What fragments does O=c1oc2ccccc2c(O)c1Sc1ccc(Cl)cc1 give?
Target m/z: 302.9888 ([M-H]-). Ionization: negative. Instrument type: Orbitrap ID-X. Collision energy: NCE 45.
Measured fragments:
(142.9720, 37%) "C6H4ClS-", (149.0058, 100%) "C8H5OS-", (163.9929, 11%) "C8H4O2S-", (182.9667, 96%), (191.9878, 43%) "C9H4O3S-", (243.0208, 7%), (258.9979, 42%) "C14H8ClOS-", (302.9878, 67%) "C15H8ClO3S-"
